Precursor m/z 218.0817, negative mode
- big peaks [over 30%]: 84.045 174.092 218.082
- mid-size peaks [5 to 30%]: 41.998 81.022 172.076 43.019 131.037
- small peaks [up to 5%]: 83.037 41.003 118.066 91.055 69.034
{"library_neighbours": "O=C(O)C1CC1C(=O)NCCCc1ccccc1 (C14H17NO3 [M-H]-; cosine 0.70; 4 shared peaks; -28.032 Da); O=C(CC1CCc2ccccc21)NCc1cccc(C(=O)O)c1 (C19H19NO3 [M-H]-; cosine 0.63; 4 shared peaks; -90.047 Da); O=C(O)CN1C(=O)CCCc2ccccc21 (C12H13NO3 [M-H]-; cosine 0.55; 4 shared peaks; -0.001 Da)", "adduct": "[M-H]-", "candidate_formulas": "C7H14ClN5O (+1.3 ppm), C10H15F2NS (-1.6 ppm), C6H14N5O2P (+2.1 ppm), C12H13NO3 (-2.6 ppm); 5 CHNOPSFCl formulas within 5 ppm", "formula": "C12H13NO3", "precursor_ion": "C12H12NO3-", "fragments": "174.092 C11H12NO-, 172.076 C11H10NO-, 131.037 C8H5NO-, 84.045 C4H6NO-, 83.037 C4H5NO-, 81.022 C4H3NO-, 43.019 C2H3O-, 41.998 CNO-", "smiles": "O=C(O)c1cccc(CN2CCCC2=O)c1", "instrument": "Orbitrap ID-X, MSn scans merged into one pseudo-MS2", "collision_energy": "merged NCE 20/30/40/60"}
